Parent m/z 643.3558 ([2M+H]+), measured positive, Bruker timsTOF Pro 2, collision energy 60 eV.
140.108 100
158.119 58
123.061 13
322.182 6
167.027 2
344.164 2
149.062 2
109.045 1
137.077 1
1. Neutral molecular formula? C18H24FNO3
2. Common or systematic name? 3-{1-[3-(3-fluorophenyl)butanoyl]piperidin-2-yl}propanoic acid
3. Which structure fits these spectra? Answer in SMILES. CC(CC(=O)N1CCCCC1CCC(=O)O)c1cccc(F)c1
